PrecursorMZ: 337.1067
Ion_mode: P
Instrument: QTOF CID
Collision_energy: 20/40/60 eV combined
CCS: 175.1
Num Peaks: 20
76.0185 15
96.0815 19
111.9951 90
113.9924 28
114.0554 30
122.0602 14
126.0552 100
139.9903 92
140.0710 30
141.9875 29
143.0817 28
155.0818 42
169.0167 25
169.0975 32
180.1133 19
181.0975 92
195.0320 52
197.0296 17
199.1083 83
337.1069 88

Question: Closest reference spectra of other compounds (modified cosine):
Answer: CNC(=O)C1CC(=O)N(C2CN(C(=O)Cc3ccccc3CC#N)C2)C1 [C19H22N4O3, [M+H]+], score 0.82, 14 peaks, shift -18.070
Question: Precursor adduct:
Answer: [M+H]+
Question: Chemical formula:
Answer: C15H17ClN4O3
Question: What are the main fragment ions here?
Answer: 195.0320 C9H8ClN2O+, 181.0975 C9H13N2O2+, 139.9903 C6H3ClNO+, 126.0552 C6H8NO2+, 111.9951 C5H3ClN+
Question: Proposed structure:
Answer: CNC(=O)C1CC(=O)N(C2CN(C(=O)c3cncc(Cl)c3)C2)C1
Question: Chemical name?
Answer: 1-[1-(5-chloropyridine-3-carbonyl)azetidin-3-yl]-N-methyl-5-oxopyrrolidine-3-carboxamide
